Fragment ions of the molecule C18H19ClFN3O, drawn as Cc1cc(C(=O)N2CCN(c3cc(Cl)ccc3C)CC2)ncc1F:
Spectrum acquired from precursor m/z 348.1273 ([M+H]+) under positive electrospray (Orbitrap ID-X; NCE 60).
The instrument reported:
major, over 30%:
128.0501
moderate, 5 to 30%:
156.0451, 137.0506 [C7H6FN2+], 181.0769 [C9H10FN2O+], 207.0927 [C11H12FN2O+]
minor, up to 5%:
305.0851 [C16H15ClFN2O+], 177.0820 [C10H10FN2+], 133.0882 [C9H11N+], 168.0572 [C9H11ClN+]
